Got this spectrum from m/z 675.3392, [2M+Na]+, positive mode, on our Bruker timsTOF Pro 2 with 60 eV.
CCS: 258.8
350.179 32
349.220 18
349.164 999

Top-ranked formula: C18H22N4O2. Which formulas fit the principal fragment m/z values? 349.164 C18H22N4NaO2+. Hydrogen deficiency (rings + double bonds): 10.
